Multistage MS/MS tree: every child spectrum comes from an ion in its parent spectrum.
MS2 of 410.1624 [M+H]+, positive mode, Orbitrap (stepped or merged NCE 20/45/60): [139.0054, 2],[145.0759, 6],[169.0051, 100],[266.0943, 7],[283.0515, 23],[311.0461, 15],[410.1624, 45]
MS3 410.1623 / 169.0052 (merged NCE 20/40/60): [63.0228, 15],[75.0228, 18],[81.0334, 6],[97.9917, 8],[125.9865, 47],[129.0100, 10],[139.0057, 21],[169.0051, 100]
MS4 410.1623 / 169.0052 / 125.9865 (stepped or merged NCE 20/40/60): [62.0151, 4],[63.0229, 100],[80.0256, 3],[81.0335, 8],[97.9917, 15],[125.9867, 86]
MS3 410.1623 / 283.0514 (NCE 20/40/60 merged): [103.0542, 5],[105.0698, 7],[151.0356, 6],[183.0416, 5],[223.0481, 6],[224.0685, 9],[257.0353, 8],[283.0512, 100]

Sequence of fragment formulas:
C23H25ClN3O2+, minus C15H19N3 gives C8H6ClO2+, minus C2H3O gives C6H3ClO+
Formula: C23H24ClN3O2. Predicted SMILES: COc1ccc(Cl)cc1C(=O)N1CCC(Cn2ccnc2-c2ccccc2)CC1.
